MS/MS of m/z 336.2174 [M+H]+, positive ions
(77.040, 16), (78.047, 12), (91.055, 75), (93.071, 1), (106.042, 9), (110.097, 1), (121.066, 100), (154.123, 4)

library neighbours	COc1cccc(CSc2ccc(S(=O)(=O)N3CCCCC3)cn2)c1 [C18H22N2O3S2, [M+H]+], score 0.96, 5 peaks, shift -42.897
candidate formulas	C19H29NO4 (+1.4 ppm), C17H31F2NOS (+2.0 ppm), C15H25N7O2 (+9.4 ppm), C14H27F2N5O2 (-9.4 ppm); 17 CHNOPSFCl formulas within 10 ppm
formula	C19H29NO4
diagnostic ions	91.055 = benzyl/tropylium, 77.040 = phenyl
groups	alcohol, methoxy, tertiary amine, benzene ring, morpholine
smiles	C(C(O)COCc1cccc(OC)c1)N1CCOC2CCCCC21
instrument	Bruker timsTOF Pro 2
collision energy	60 eV
ccs	173.4
